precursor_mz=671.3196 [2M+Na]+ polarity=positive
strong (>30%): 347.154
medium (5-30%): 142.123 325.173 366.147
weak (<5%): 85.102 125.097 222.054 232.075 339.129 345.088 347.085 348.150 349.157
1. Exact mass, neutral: 324.1649
2. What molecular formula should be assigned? C17H22F2N2O2
3. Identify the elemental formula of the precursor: C34H44F4N4NaO4+
4. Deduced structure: CC1(C)C(NC(=O)NCCc2cccc(F)c2F)C2CCOC21
5. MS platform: Bruker timsTOF Pro 2
6. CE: 40 eV
7. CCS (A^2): 253.6
